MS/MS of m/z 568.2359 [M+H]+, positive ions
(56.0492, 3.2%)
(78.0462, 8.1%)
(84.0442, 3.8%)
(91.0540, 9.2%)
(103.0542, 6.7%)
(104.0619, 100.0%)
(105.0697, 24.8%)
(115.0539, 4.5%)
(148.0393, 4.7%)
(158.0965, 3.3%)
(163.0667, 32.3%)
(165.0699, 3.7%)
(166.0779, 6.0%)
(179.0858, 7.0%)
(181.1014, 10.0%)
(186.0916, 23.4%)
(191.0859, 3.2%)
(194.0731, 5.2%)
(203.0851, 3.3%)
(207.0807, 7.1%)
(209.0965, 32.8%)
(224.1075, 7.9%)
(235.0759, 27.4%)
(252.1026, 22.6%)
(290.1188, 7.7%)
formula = C32H30FN5O4
precursor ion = C32H31FN5O4+
fragments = 235.0759 C16H11O2+, 224.1075 C15H14NO+, 209.0965 C15H13O+, 186.0916 C12H12NO+, 181.1014 C14H13+, 163.0667 C9H8FN2+, 105.0697 C8H9+, 91.0540 C7H7+
groups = lactam; imide; tertiary amine; aniline nitrogen; nitrile; benzene ring; piperazine
name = Mezigdomide
smiles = C1CC(N2Cc3c(OCc4ccc(CN5CCN(c6ccc(C#N)cc6F)CC5)cc4)cccc3C2=O)C(=O)NC1=O
instrument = Orbitrap ID-X
collision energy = NCE 60%
